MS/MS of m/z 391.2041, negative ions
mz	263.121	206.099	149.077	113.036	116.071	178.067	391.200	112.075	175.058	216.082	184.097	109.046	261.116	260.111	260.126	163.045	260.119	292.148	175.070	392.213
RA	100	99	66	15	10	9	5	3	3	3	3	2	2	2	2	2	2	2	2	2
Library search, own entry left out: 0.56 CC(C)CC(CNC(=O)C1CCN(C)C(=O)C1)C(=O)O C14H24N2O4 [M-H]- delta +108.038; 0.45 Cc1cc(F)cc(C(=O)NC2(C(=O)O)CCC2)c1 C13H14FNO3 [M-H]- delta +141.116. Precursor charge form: [M-H]-. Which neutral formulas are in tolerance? C12H31F2N6O4P (+0.3 ppm), C21H29FN2O4 (+0.6 ppm), C16H30ClFN6O2 (+2.8 ppm), C14H32N8OS2 (-6.8 ppm); 64 CHNOPSFCl formulas within 10 ppm. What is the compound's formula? C21H29FN2O4. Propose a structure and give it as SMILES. CC(C)C(O)C(=O)NCC1(O)CCN(C(=O)C2(c3ccc(F)cc3)CCC2)C1. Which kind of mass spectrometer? Bruker timsTOF Pro 2. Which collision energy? 40 eV. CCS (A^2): 199.2.
